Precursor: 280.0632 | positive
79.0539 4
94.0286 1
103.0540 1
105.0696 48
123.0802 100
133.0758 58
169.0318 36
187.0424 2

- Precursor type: [M+H]+
- exact_mass_neutral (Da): 279.0565
- Predicted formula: C13H13NO4S
- Annotate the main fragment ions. 169.0318 C8H9O2S+; 105.0696 C8H9+
- Which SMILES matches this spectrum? Cc1ccc(S(=O)(=O)NC(=O)c2ccco2)cc1C
- Instrument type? Orbitrap ID-X
- Collision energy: NCE 30
